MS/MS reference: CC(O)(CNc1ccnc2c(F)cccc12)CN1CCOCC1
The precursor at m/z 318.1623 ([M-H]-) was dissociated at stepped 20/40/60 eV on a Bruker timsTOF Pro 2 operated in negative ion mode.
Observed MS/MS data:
# MZ;Rel. Int.;Ion
318.163;625;C17H21FN3O2-
300.154;22;C17H19FN3O-
217.078;25;C12H10FN2O-
175.067;185;C10H8FN2-
161.052;148;C9H6FN2-
148.056;99;C9H7FN-
146.041;999;C9H5FN-
CCS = 177.6
